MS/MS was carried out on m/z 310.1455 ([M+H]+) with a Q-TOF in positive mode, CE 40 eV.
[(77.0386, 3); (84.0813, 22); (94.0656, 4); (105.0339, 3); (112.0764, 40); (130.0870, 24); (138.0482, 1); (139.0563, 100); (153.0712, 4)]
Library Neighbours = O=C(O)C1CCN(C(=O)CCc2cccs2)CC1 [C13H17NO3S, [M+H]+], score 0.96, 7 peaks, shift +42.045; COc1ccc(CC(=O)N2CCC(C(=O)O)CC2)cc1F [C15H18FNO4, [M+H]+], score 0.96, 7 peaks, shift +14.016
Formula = C16H20FNO4
Precursor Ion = C16H21FNO4+
Diagnostic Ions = 84.0813 = tetrahydropyridinium (piperidine type); 77.0386 = phenyl
Smiles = COc1ccc(CCC(=O)N2CCC(C(=O)O)CC2)cc1F
